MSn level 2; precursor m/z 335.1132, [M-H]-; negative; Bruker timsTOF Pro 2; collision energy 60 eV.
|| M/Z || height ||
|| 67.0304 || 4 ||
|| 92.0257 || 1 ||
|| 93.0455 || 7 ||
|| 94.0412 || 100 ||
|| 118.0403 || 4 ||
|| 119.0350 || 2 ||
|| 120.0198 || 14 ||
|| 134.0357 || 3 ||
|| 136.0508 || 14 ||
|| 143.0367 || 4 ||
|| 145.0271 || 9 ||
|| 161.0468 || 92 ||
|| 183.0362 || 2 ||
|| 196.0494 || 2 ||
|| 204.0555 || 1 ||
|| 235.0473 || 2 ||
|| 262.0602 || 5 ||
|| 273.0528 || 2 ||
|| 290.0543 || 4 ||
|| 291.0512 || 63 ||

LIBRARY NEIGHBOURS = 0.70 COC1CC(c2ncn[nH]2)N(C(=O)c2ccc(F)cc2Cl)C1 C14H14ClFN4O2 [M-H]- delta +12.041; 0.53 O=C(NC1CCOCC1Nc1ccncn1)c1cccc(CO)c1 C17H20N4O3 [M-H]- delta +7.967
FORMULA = C16H15F3N4O
FRAGMENTS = 291.0512 C13H6F3N4O-; 290.0543 C14H7F3N3O-; 262.0602 C13H7F3N3-; 161.0468 C7H5N4O-; 145.0271 C7H4F3-; 143.0367 C7H3N4-; 120.0198 C5H2N3O-; 94.0412 C4H4N3-
SMILES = Nc1ncncc1C(=O)NC1(c2cccc(C(F)(F)F)c2)CCC1
